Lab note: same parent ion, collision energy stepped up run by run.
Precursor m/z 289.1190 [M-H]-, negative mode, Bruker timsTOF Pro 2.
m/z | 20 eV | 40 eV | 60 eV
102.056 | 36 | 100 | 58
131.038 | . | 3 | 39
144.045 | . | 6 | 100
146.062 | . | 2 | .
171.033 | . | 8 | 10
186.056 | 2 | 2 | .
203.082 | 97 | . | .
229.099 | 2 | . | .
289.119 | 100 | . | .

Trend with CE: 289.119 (C15H17N2O4-) dominant early, 144.045 (C9H6NO-) dominant late.
fragments	203.082 C11H11N2O2-, 144.045 C9H6NO-, 131.038 C8H5NO-, 102.056 C4H8NO2-
formula	C15H18N2O4
smiles	COc1ccc2c(ccn2CC(=O)NC(C)CC(=O)O)c1
